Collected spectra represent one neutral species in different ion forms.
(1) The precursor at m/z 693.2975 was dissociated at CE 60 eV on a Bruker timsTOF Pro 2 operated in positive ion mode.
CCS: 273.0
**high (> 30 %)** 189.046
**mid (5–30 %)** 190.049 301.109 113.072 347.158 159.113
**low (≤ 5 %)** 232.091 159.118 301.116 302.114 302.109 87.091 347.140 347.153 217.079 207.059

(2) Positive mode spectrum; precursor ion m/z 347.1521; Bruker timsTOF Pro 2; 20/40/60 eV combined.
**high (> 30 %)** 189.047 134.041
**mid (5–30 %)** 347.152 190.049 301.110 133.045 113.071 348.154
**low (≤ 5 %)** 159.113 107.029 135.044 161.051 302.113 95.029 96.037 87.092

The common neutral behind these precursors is 346.1451 from 693.2975 as [2M+H]+; 346.1448 from 347.1521 as [M+H]+.
Give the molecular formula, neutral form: C17H19FN4O3
Note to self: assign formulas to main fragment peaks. from the [2M+H]+ precursor, 189.046 C10H6FN2O+, 159.113 C7H15N2O2+, 113.072 C5H9N2O+
SMILES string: n1[nH]c(-c2ccc(F)cc2)cc1C(=O)N1CCN(C(=O)OCC)CC1
